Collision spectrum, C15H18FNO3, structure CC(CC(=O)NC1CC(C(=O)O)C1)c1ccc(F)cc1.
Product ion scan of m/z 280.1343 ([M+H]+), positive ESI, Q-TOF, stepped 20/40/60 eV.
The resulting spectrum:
77.039: 9
98.061: 54
103.055: 42
109.046: 4
116.071: 12
123.061: 100
262.124: 11
280.136: 4
Collision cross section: 164.7
